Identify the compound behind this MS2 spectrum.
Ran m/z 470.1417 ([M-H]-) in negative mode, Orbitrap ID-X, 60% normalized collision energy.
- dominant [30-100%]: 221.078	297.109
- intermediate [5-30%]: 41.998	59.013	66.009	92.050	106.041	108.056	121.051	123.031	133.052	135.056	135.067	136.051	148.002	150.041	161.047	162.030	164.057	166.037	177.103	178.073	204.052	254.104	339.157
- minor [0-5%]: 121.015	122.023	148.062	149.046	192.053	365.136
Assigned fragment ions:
166.037 C5H4N5O2-, 123.031 C4H3N4O-, 41.998 CNO-
Informative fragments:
41.998 = cyanate
Determine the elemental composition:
C20H21N7O7
Which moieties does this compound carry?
carboxylic acid; amide; aniline nitrogen; urea; benzene ring; pyrimidine
Which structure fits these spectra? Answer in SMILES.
c1cc(C(=O)NC(CCC(=O)O)C(=O)O)ccc1N1CC2CNc3[nH]c(N)nc(=O)c3N2C1=O
